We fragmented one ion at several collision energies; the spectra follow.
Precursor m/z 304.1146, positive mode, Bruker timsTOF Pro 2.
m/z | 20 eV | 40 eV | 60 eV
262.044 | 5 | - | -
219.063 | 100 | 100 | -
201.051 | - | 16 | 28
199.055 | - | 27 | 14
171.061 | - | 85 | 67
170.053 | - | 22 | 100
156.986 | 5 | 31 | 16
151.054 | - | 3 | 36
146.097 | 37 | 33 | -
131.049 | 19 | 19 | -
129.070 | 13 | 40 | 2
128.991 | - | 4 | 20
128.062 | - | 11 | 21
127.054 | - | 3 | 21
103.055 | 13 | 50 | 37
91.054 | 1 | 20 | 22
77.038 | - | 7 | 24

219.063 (C13H9F2O+) dominates at low energy and 170.053 (C12H7F+) at high energy.
1. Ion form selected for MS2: [M+H]+
2. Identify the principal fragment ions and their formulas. 219.063 C13H9F2O+, 201.051 C13H7F2+, 199.055 C13H8FO+, 171.061 C12H8F+, 170.053 C12H7F+, 131.049 C9H7O+, 103.055 C8H7+, 91.054 C7H7+
3. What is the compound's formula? C17H15F2NO2
4. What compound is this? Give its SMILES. O=C(NC1CC1)C(Oc1ccc(F)c(F)c1)c1ccccc1
